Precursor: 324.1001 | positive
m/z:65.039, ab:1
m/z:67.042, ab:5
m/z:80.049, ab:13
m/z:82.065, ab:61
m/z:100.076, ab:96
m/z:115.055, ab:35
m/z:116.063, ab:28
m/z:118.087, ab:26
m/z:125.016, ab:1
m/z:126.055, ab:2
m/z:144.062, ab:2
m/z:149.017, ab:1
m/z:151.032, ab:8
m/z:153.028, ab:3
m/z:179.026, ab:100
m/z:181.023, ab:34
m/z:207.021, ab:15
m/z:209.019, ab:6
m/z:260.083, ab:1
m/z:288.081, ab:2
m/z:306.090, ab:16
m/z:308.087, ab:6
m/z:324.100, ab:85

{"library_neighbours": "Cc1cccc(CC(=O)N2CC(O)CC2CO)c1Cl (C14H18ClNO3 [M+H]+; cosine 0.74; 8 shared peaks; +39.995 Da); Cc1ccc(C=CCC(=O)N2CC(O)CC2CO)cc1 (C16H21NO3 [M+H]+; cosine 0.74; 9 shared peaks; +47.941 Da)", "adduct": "[M+H]+", "formula": "C16H18ClNO4", "name": "2-(6-chloro-7-methyl-1-benzofuran-3-yl)-1-[(3R,5S)-3,5-dihydroxypiperidin-1-yl]ethan-1-one", "smiles": "Cc1c(Cl)ccc2c(CC(=O)N3CC(O)CC(O)C3)coc12", "instrument": "Bruker timsTOF Pro 2", "collision_energy": "20/40/60 eV combined", "ccs": "175.1"}
